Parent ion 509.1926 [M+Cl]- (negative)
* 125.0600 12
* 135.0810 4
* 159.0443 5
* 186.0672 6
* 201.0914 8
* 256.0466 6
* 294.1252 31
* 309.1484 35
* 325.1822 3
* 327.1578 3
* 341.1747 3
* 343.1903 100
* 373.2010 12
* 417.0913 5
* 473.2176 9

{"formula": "C26H34O8", "fragments": "373.2010 C22H29O5-; 294.1252 C19H18O3-; 125.0600 C7H9O2-", "groups": "carboxylic acid; ester; ketone; alcohol; steroid-type tetracycle", "smiles": "O=C(O)CCC(=O)OCC(=O)C1(O)CCC2C3CC(C)C4=CC(=O)C=CC4(C)C3C(O)CC21C", "name": "Methylprednisolone hemisuccinate", "instrument": "Orbitrap ID-X", "collision_energy": "NCE 15/20/60 merged"}
